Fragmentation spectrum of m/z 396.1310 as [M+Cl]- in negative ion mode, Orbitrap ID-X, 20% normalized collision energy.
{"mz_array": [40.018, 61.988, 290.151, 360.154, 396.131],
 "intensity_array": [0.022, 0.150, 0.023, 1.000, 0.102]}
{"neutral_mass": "361.1613", "candidate_formulas": "C16H22F3N3O3 (+0.8 ppm), C18H26ClF2NO2 (-1.1 ppm), C10H24FN5O8 (+2.0 ppm), C10H27N5O7S (-4.2 ppm); 31 CHNOPSFCl formulas within 5 ppm", "formula": "C16H22F3N3O3", "precursor_ion": "C16H22ClF3N3O3-", "fragments": "360.154 C16H21F3N3O3-", "neutral_losses": "ClH (hydrogen chloride) to 360.154", "groups": "amide; alcohol; pyrazole; trifluoromethyl", "smiles": "CC1Cc2c(C(=O)NC3CCC(O)(C(F)(F)F)CC3)n[nH]c2C(C)O1"}
